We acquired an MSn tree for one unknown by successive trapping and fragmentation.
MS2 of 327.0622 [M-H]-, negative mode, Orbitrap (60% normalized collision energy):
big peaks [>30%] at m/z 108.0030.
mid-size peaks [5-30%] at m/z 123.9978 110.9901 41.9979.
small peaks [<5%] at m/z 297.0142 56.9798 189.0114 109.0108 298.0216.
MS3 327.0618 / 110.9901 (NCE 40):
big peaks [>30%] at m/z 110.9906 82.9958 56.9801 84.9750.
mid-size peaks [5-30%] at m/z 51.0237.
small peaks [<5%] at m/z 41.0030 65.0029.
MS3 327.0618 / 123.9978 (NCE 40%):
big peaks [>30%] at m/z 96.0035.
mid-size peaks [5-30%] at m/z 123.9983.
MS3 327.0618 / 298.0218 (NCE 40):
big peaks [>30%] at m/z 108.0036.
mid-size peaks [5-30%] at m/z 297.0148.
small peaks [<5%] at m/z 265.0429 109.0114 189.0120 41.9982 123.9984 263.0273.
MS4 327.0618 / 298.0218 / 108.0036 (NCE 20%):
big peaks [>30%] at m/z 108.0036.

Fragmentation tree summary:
C17H15N2OS2-, minus C2H5 gives C15H10N2OS2-, minus C9H6N2OS gives C6H4S-
Which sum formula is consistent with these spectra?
C17H16N2OS2
Translate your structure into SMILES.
CCSc1cccc(C(=O)Nc2ccc3nc(C)sc3c2)c1
